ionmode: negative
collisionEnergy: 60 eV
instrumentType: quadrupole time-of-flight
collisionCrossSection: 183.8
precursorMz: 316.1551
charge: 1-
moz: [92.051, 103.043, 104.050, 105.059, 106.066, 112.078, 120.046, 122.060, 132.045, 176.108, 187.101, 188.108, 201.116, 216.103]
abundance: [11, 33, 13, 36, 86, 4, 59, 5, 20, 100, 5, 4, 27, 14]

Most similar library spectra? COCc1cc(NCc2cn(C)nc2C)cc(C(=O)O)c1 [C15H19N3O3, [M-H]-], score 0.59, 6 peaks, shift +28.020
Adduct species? [M-H]-
How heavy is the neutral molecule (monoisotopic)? 317.1627
Which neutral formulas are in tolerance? C8H21F2N7O4 (+0.2 ppm), C18H23NO4 (-1.0 ppm), C12H24N5O3P (+2.2 ppm), C14H19N7O2 (+7.4 ppm), C12H25F2NO6 (-8.3 ppm); 27 CHNOPSFCl formulas within 10 ppm
Neutral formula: C18H23NO4
Does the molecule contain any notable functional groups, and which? carboxylic acid; amide; benzene ring
Annotation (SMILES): O=C(O)C1CCC(C(=O)Nc2cccc(COCC3CC3)c2)C1
Name: (1S,3R)-3-({3-[(cyclopropylmethoxy)methyl]phenyl}carbamoyl)cyclopentane-1-carboxylic acid
